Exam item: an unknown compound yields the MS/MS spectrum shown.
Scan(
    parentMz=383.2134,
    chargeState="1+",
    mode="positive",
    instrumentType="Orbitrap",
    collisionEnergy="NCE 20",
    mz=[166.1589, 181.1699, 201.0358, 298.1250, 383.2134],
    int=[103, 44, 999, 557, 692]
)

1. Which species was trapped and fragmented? [M+H]+
2. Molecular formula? C20H28F2N2O3
3. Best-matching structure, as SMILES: C1CCCCN1C1CCC(NCc2cc3c(cc2OC(F)F)OCO3)CC1
